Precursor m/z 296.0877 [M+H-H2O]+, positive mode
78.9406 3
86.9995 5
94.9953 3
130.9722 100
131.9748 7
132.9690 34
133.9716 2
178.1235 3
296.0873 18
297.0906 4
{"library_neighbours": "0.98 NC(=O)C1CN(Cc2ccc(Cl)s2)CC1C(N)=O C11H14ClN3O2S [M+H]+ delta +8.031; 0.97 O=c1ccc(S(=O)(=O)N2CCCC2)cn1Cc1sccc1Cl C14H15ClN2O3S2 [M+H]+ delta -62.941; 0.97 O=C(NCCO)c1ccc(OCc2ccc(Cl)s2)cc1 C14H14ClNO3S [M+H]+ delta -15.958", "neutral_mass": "313.0903", "candidate_formulas": "C15H20ClNO2S (+2.1 ppm), C21H15NS (-4.9 ppm), C7H17Cl2N9O (-7.4 ppm), C18H16FNOS (-8.5 ppm); 55 CHNOPSFCl formulas within 10 ppm", "formula": "C15H20ClNO2S", "fragments": "130.9722 C5H4ClS+, 94.9953 C5H3S+", "smiles": "CN(Cc1ccc(Cl)s1)C(=O)CC1CC(O)C12CCC2", "instrument": "Bruker timsTOF Pro 2", "collision_energy": "20/40/60 eV combined", "ccs": "167.2"}
